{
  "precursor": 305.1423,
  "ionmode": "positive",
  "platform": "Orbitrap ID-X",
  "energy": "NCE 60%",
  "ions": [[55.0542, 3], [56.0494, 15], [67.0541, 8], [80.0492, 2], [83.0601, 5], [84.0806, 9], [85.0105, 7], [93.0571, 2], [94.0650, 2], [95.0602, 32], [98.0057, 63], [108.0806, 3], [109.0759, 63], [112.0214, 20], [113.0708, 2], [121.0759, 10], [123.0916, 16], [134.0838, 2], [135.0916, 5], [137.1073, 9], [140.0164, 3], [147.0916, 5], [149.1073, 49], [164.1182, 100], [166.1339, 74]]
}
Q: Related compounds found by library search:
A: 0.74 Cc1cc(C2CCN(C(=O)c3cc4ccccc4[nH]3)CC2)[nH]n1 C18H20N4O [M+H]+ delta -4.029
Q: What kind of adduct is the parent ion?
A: [M+H]+
Q: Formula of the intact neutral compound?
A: C15H20N4OS
Q: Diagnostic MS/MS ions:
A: 84.0806 = tetrahydropyridinium (piperidine type)
Q: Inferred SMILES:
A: Cc1cc(C2CCN(C(=O)CCc3cncs3)CC2)n[nH]1
